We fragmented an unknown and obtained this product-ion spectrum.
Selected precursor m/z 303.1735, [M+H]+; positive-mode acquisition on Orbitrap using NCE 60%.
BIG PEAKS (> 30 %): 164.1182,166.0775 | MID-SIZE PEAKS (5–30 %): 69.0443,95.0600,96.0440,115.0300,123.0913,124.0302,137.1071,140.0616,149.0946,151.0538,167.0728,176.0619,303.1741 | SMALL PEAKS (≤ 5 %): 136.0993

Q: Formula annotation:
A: C15H19FN6
Q: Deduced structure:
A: CC(C)c1nccc(N2CCN(c3ncc(F)cn3)CC2)n1
